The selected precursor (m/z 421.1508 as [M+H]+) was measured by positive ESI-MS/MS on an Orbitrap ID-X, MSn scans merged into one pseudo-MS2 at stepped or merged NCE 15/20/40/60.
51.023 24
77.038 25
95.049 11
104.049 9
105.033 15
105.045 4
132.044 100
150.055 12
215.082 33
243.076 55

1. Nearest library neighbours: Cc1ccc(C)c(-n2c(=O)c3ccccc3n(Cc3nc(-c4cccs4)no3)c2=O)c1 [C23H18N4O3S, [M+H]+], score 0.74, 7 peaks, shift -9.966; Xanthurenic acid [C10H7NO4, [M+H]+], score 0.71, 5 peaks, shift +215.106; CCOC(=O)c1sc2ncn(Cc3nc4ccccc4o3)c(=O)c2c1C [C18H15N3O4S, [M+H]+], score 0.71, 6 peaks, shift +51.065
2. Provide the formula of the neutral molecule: C22H20N4O5
3. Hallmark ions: 77.038 = phenyl
4. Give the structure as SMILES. COc1ccc(OC)c(-c2noc(Cn3c(=O)n(C4CC4)c(=O)c4ccccc43)n2)c1
